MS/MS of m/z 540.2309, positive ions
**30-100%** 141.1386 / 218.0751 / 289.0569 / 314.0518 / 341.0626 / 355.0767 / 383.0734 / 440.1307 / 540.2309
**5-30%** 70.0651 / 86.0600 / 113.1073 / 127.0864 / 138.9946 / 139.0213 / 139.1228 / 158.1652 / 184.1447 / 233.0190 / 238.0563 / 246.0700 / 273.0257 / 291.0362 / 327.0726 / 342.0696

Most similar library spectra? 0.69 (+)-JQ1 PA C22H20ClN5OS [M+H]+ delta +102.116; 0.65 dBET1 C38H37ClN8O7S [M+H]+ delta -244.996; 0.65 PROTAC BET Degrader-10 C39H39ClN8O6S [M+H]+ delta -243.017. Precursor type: [M+H]+. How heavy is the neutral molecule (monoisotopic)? 539.2234. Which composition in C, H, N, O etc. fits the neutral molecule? C27H34ClN7OS. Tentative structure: Cc1sc2c(c1C)C(c1ccc(Cl)cc1)=NC(CC(=O)NCCCN1CCN(C)CC1)c1nnc(C)n1-2. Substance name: JQ-35, (S)-. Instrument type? Orbitrap ID-X. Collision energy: merged NCE 20/45/60.
